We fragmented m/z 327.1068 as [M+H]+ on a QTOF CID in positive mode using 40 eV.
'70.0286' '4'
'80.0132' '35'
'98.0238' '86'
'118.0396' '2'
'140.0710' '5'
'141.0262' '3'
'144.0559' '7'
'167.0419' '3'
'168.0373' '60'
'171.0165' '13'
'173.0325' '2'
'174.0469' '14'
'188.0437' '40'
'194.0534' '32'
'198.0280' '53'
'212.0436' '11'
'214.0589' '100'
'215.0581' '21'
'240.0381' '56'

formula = C14H13F3N4O2
precursor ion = C14H14F3N4O2+
smiles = CC(C)N1C(=O)CC(Nc2nc(C(F)(F)F)ccc2C#N)C1=O
name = 2-{[2,5-dioxo-1-(propan-2-yl)pyrrolidin-3-yl]amino}-6-(trifluoromethyl)pyridine-3-carbonitrile
